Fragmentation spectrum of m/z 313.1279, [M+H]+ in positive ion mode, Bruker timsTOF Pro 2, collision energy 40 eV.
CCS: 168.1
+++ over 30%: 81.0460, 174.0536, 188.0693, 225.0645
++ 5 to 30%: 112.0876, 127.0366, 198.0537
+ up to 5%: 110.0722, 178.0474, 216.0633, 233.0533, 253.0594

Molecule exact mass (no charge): 312.1198
The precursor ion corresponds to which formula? C14H16F3N4O+
Fragmentation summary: 225.0645 C11H8F3N2+, 188.0693 C9H9F3N+, 174.0536 C8H7F3N+
Propose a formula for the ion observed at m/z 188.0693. C9H9F3N+
Neutral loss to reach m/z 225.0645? C3H8N2O
Suggest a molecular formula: C14H15F3N4O
Calc. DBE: 8
Key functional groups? amide, primary amine, benzene ring, imidazole, trifluoromethyl
What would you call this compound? 2-amino-N-[(1H-imidazol-4-yl)methyl]-N-methyl-2-[3-(trifluoromethyl)phenyl]acetamide
Q: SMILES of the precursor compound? CN(Cc1c[nH]cn1)C(=O)C(N)c1cccc(C(F)(F)F)c1
